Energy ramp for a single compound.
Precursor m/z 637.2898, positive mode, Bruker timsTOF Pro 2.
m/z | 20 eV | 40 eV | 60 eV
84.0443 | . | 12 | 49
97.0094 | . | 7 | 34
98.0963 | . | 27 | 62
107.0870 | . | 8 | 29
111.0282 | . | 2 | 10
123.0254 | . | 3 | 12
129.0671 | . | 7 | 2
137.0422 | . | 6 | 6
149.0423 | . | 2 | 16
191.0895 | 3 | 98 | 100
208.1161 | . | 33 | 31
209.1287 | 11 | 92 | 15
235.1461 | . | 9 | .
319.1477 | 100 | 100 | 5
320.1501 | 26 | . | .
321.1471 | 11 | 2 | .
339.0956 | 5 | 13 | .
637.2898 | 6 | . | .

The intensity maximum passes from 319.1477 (C17H23N2O2S+) at low energy to 191.0895 (C12H15S+) at high energy.
Which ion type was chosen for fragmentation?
[2M+H]+
Determine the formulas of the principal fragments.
319.1477 C17H23N2O2S+; 209.1287 C11H17N2O2+; 208.1161 C12H18NS+; 191.0895 C12H15S+; 149.0423 C9H9S+; 123.0254 C7H7S+; 107.0870 C8H11+; 98.0963 C6H12N+
Anyone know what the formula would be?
C17H22N2O2S
Resolved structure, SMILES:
O=C1CCC(C(=O)N2CCCCCC2C=Cc2cccs2)N1
